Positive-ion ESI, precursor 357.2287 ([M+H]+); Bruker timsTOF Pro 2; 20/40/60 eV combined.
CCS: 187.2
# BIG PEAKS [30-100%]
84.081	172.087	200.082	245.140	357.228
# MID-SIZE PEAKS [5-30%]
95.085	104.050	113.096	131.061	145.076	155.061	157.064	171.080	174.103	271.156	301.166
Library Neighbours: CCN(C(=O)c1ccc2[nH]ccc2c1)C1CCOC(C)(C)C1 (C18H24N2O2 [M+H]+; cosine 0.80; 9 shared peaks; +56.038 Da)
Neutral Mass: 356.2212
Candidate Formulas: C20H28N4O2 (+0.6 ppm), C14H34Cl2N6 (-2.2 ppm), C10H29FN10OS (-4.6 ppm), C19H33ClN2O2 (-4.6 ppm), C15H34FN2O4P (-7.3 ppm); 33 CHNOPSFCl formulas within 10 ppm
Formula: C20H28N4O2
Precursor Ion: C20H29N4O2+
Fragments: 245.140 C13H17N4O+; 200.082 C11H10N3O+; 172.087 C10H10N3+; 155.061 C10H7N2+; 84.081 C5H10N+
Smiles: CCN(C(=O)c1cccc(Nc2cnn(C)c2)c1)C1CCOC(C)(C)C1
